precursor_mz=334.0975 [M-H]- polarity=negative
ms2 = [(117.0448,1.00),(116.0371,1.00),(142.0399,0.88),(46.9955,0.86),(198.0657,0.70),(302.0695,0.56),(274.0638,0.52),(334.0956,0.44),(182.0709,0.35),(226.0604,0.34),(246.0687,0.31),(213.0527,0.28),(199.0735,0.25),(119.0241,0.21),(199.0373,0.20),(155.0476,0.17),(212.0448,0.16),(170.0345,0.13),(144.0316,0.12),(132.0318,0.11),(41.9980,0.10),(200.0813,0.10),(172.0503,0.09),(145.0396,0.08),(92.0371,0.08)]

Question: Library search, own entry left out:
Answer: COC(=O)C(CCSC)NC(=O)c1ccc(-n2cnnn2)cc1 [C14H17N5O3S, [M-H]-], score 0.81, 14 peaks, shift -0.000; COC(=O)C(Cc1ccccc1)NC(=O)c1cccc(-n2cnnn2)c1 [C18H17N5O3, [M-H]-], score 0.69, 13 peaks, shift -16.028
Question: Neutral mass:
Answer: 335.1052
Question: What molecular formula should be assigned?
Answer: C14H17N5O3S
Question: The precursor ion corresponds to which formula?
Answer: C14H16N5O3S-
Question: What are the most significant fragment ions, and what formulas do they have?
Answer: 302.0695 C13H12N5O2S-, 46.9955 CH3S-, 41.9980 CNO-
Question: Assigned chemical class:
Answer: Carboxylic acids and derivatives / Amino acids, peptides, and analogues
Question: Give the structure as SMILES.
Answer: C(=O)(OC)C(CCSC)NC(=O)c1cccc(-n2cnnn2)c1
Question: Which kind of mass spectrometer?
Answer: Orbitrap ID-X
Question: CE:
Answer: merged NCE 20/30/60
